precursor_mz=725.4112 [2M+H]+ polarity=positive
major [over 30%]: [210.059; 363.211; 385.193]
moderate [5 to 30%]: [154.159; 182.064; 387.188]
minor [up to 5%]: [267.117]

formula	C20H30N2O2S
precursor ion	C40H61N4O4S2+
rdbe	7
smiles	C1CCc2sc(=O)n(CC(=O)N(C3CCC(C)CC3)C3CC3)c2CC1
instrument	Bruker timsTOF Pro 2
collision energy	40 eV
ccs	271.4
